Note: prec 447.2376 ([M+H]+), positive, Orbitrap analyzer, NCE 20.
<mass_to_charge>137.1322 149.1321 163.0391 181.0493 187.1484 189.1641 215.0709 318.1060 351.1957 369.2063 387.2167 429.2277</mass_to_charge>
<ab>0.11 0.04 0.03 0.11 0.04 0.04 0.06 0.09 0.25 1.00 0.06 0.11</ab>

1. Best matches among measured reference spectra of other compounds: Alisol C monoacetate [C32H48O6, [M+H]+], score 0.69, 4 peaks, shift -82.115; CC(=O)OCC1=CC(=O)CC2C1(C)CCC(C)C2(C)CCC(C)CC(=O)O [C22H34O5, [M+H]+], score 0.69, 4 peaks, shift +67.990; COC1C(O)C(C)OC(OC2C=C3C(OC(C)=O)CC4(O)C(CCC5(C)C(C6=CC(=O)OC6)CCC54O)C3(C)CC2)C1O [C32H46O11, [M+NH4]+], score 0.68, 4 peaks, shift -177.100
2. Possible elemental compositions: C23H36F2O4S (+0.2 ppm), C25H34O7 (-0.3 ppm), C11H28F6N10O2 (+0.5 ppm), C16H36F2N6O2S2 (-1.3 ppm), C20H35ClF4N2O2 (-4.5 ppm); 66 CHNOPSFCl formulas within 5 ppm
3. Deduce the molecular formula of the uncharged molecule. C25H34O7
4. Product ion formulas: 429.2277 C25H33O6+; 369.2063 C23H29O4+; 351.1957 C23H27O3+; 181.0493 C9H9O4+; 137.1322 C10H17+
5. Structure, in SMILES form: CC(=O)OC1C(O)CC2(C)C(CCC(C)C23Cc2c(O)cc(CO)c(C=O)c2O3)C1(C)C
6. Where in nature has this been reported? Stachybotrys chartarum
